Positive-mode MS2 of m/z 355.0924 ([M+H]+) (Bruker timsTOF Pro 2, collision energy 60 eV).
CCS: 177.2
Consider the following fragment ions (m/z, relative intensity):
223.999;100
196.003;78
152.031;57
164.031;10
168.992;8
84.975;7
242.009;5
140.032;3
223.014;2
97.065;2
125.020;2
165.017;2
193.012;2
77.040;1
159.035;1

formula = C16H16F2N2O3S
groups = amide; alcohol; benzene ring; thiazole; aryl fluoride
smiles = C1CC(CO)(NC(=O)c2csc(-c3c(F)cccc3F)n2)CCO1
